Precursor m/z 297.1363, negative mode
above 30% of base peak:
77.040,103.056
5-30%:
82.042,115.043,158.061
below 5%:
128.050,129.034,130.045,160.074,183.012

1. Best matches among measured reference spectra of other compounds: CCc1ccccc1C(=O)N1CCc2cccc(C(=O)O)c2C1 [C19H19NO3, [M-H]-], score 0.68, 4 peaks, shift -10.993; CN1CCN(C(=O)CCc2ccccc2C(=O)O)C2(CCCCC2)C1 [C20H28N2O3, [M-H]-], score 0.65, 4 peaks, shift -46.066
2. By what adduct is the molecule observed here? [M-H]-
3. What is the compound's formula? C16H18N4O2
4. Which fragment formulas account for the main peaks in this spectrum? 103.056 C8H7-; 82.042 C3H4N3-; 77.040 C6H5-
5. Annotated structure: CCn1nccc1NC(=O)C1CN(C)C(=O)c2ccccc21
6. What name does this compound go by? N-(1-ethyl-1H-pyrazol-5-yl)-2-methyl-1-oxo-1,2,3,4-tetrahydroisoquinoline-4-carboxamide
7. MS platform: Bruker timsTOF Pro 2
8. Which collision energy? 60 eV
9. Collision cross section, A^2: 172.0
